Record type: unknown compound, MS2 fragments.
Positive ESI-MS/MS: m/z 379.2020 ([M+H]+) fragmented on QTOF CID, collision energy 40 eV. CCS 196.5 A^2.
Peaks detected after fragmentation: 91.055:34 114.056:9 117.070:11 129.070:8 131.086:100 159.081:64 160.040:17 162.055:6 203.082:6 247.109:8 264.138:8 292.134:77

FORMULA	C23H26N2O3
GROUPS	amide, benzene ring, morpholine
SMILES	Cc1c(NC(=O)C2(Cc3ccccc3)CC2)cccc1C(=O)N1CCOCC1
